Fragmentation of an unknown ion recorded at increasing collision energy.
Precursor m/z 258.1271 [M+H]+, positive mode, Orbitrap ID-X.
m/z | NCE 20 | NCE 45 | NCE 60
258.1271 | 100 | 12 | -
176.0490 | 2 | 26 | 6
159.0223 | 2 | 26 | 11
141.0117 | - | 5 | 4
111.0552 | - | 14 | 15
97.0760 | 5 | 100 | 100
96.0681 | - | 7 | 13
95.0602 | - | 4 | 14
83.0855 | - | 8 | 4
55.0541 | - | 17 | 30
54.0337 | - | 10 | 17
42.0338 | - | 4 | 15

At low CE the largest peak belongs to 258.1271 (C11H20N3O2S+); by high CE, 97.0760 (C5H9N2+) is largest.
- What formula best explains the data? C11H19N3O2S
- Enter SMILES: Cc1n[nH]c(C)c1S(=O)(=O)NCC1CCCC1
